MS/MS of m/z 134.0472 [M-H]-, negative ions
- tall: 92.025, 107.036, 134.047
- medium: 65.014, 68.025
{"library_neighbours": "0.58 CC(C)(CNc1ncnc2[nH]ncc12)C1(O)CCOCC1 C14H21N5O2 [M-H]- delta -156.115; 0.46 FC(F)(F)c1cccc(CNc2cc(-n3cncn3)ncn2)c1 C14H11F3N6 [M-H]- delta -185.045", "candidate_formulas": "C5H5N5 (-0.1 ppm)", "formula": "C5H5N5", "precursor_ion": "C5H4N5-", "rdbe": "6", "class": "Imidazopyrimidines / Purines and purine derivatives", "np_class": "Alkaloids > Pseudoalkaloids", "smiles": "Nc1ncnc2nc[nH]c12", "name": "adenine", "reported_from": "Homo sapiens, Escherichia coli, Caenorhabditis elegans, Angelica sinensis, among others", "instrument": "Orbitrap ID-X", "collision_energy": "NCE 45"}
